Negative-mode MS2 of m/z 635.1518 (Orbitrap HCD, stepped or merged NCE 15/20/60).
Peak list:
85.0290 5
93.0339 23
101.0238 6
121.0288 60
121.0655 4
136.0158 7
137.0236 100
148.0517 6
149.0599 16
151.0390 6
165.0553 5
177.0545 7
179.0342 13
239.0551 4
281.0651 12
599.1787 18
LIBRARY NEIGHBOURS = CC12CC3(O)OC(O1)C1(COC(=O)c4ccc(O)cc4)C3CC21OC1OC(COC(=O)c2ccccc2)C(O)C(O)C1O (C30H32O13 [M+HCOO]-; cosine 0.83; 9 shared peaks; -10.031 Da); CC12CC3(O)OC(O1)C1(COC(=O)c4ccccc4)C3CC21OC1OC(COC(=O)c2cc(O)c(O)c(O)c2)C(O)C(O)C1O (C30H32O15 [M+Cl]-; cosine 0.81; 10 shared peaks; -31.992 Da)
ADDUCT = [M+Cl]-
NEUTRAL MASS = 600.1843
CANDIDATE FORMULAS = C28H30F6N4S2 (+1.3 ppm), C30H32O13 (-3.2 ppm), C32H29ClF4N2O3 (+3.5 ppm); 416 CHNOPSFCl formulas within 5 ppm
FORMULA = C30H32O13
FRAGMENTS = 179.0342 C9H7O4-; 149.0599 C9H9O2-; 137.0236 C7H5O3-; 121.0288 C7H5O2-; 93.0339 C6H5O-
SMILES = CC12CC3(O)OC(O1)C1(COC(=O)c4ccccc4)C3CC21OC1OC(COC(=O)c2ccc(O)cc2)C(O)C(O)C1O
NAME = mudanpioside C
MAIN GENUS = Paeonia
